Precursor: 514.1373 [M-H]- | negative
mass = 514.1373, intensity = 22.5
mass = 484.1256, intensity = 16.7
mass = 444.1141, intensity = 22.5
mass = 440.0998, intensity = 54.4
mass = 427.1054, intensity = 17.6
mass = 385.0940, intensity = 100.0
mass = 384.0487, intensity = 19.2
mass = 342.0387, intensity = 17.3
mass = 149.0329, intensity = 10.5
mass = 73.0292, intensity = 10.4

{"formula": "C21H24F3N5O5S", "fragments": "484.1256 C20H21F3N5O4S-, 444.1141 C20H19FN5O4S-, 427.1054 C18H18F3N4O3S-", "neutral_losses": "CH2O (formaldehyde) to 484.1256", "smiles": "C(=O)(c1c(Cc2c(C(F)(F)F)n[nH]c2C)sc2c1c(=O)n(C)c(=O)n2C(C)C)N1CC(C)(O)CO1", "instrument": "Orbitrap ID-X", "collision_energy": "NCE 30"}
